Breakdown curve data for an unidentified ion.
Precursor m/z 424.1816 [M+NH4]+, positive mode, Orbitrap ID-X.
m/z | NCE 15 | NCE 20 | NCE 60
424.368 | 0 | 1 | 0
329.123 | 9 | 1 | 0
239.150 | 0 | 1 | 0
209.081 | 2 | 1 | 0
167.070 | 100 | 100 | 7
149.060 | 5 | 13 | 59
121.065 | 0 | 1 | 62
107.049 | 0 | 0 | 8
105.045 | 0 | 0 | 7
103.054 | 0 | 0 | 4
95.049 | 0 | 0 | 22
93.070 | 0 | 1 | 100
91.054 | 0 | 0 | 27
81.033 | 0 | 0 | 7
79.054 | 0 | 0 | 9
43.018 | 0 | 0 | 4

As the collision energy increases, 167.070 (C9H11O3+) gives way to 93.070 (C7H9+) as the dominant ion.
FORMULA: C17H26O11
CLASS: Terpene glycosides
NAME: 8-O-Acetylharpagide
SMILES: CC(=O)OC1(C)CC(O)C2(O)C=COC(OC3OC(CO)C(O)C(O)C3O)C12
MAIN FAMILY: Lamiaceae
